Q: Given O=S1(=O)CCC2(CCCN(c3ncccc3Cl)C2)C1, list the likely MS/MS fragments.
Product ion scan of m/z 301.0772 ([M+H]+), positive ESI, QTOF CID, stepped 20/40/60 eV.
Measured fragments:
#1 79.054; 11 <C6H7+>
#2 111.995; 9 <C5H3ClN+>
#3 141.022; 27 <C6H6ClN2+>
#4 179.038; 8 <C9H8ClN2+>
#5 193.053; 13 <C10H10ClN2+>
#6 201.140; 11 <C13H17N2+>
#7 301.078; 100 <C13H18ClN2O2S+>
Collision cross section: 158.7
